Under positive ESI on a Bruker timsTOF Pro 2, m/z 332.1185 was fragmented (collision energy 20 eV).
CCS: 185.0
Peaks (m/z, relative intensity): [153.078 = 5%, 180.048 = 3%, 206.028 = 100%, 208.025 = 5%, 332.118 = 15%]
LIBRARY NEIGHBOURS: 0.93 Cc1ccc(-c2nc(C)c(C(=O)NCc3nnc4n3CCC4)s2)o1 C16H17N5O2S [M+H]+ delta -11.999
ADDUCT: [M+H]+
CANDIDATE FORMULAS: C16H23Cl2NO2 (+1.9 ppm), C15H17N5O2S (+2.8 ppm), C12H21ClF3N3S (+4.7 ppm), C11H17N5O7 (-4.8 ppm); 59 CHNOPSFCl formulas within 10 ppm
FORMULA: C15H17N5O2S
GROUPS: amide; furan; thiazole
SMILES: CCn1cnnc1CNC(=O)c1sc(-c2ccc(C)o2)nc1C
